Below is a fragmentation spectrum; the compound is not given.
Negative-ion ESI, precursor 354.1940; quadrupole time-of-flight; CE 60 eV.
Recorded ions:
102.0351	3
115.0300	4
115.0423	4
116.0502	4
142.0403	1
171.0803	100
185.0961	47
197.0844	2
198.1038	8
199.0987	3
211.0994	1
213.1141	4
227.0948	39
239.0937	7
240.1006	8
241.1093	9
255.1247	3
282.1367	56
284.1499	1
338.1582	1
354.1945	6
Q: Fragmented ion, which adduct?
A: [M-H]-
Q: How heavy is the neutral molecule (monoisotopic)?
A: 355.2008
Q: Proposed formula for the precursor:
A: C19H24N5O2-
Q: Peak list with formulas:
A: 282.1367 C15H16N5O-, 241.1093 C13H13N4O-, 240.1006 C15H14NO2-, 239.0937 C13H11N4O-, 227.0948 C12H11N4O-
Q: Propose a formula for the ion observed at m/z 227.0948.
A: C12H11N4O-
Q: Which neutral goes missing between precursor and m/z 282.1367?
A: C4H8O
Q: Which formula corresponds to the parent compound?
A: C19H25N5O2
Q: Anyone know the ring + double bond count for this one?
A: 10
Q: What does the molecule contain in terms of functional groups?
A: amide; benzene ring; piperazine
Q: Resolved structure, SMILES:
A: c1(-c2ccc(C(=O)N3CCN(C(=O)C(C)C)CC3)cc2)n[nH]c(CC)n1
